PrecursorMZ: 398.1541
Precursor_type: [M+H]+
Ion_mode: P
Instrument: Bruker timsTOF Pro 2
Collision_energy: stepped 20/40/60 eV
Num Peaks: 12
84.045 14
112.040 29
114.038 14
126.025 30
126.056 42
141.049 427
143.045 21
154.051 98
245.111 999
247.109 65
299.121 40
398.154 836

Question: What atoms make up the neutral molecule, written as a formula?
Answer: C21H23N3O3S
Question: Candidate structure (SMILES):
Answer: CN(C(=O)CCN1C(=O)CCC1=O)c1nc2c(s1)CC(c1ccccc1)CC2
